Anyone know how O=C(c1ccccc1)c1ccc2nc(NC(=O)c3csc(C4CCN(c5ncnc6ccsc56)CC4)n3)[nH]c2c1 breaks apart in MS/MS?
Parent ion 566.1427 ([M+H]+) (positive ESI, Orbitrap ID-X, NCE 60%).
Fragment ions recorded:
Medium [5 to 30%]: 95.0493 216.0598 229.0779 260.0318 303.0742
Strong [over 30%]: 105.0336 152.0532 164.0281
